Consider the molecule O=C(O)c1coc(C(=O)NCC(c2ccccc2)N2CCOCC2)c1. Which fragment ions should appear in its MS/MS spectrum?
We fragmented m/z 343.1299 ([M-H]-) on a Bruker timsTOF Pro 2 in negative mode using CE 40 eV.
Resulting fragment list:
mz 184.0771 intensity 4
mz 142.0658 intensity 4
mz 123.0320 intensity 21
mz 116.0501 intensity 5
mz 110.0250 intensity 100
mz 95.0376 intensity 4
Collision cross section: 196.3
